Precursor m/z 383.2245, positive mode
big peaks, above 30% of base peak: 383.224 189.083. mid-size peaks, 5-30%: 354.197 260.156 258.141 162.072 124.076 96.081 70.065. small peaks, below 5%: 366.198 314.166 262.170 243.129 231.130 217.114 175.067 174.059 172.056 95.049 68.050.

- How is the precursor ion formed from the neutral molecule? [M+H]+
- Formulas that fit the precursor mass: C22H27FN4O (+0.9 ppm), C18H32F2O6 (+1.4 ppm), C17H36ClN2O3P (+5.3 ppm), C18H33ClF2N2O2 (-6.9 ppm), C16H34N2O6S (+9.1 ppm); 50 CHNOPSFCl formulas within 10 ppm
- Candidate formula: C22H27FN4O
- Main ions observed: 354.197 C21H25FN3O+; 260.156 C15H19FN3+; 189.083 C11H10FN2+; 96.081 C6H10N+; 70.065 C4H8N+
- Identify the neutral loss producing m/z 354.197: CH3N
- Double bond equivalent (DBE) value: 11
- Which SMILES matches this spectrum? CC1(C)Cc2c(cnn2-c2ccccc2F)CN(C(=O)C2CC23CCNC3)C1
- Instrument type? Bruker timsTOF Pro 2
- Which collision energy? stepped 20/40/60 eV
- CCS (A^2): 187.7
